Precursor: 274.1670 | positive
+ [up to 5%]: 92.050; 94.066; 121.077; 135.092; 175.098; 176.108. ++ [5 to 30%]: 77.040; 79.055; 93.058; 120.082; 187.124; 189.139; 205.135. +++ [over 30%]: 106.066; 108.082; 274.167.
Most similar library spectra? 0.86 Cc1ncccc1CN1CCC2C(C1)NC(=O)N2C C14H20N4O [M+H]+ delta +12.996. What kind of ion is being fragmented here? [M+H]+. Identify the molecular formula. C14H19N5O. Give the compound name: 1-[(5-methylpyridin-3-yl)methyl]-3-[(1H-1,2,3-triazol-1-yl)methyl]pyrrolidin-3-ol. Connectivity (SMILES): n1cc(C)cc(CN2CCC(O)(Cn3ccnn3)C2)c1. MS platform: Bruker timsTOF Pro 2. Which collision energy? stepped 20/40/60 eV. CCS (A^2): 159.0.
